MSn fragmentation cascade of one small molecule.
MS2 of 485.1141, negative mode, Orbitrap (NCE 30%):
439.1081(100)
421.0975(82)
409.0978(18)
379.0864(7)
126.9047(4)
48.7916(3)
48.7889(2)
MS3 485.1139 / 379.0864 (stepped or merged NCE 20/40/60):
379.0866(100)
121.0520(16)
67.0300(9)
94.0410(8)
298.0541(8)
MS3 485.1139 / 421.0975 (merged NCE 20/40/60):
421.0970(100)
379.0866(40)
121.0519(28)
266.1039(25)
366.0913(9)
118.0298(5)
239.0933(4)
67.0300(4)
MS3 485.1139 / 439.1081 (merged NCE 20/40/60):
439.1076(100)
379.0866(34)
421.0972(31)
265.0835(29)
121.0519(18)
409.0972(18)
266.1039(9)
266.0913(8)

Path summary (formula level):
C22H19ClFN6O4-, minus CH4O3 gives C21H15ClFN6O-
C22H19ClFN6O4-, minus CH2O2 gives C21H17ClFN6O2-
1. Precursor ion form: [M+HCOO]-
2. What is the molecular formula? C21H18ClFN6O2
3. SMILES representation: n1(C(CO)c2ccc(Cl)c(F)c2)ccc(-c2ccnc(Nc3ccnn3C)n2)cc1=O
4. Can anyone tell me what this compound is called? Ravoxertinib
